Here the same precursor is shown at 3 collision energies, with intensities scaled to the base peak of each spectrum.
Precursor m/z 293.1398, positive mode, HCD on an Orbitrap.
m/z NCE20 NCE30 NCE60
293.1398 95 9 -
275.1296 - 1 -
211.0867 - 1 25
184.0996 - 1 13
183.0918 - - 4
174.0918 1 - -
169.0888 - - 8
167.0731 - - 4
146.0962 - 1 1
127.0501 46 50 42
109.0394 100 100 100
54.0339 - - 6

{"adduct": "[M+H]+", "fragments": "211.0867 C13H11N2O+, 184.0996 C12H12N2+, 109.0394 C5H5N2O+", "formula": "C17H16N4O", "smiles": "Cn1ccc(C(=O)Nc2ccc(Cc3ccncc3)cc2)n1"}
